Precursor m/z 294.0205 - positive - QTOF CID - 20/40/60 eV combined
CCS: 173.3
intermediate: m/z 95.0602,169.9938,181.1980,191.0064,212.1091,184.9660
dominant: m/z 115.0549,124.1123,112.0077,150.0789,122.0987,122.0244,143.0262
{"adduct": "[M+H]+", "neutral_mass": "293.0125", "precursor_ion": "C10H13ClNO5S+", "fragments": "191.0064 C9H5NO2S+, 112.0077 CH6NO3S+", "formula": "C10H12ClNO5S", "rdbe": "5", "groups": "carboxylic acid, methoxy, sulfonamide, benzene ring, aryl chloride", "smiles": "c1c(C)c(S(=O)(=O)NCC(=O)O)cc(Cl)c1OC"}
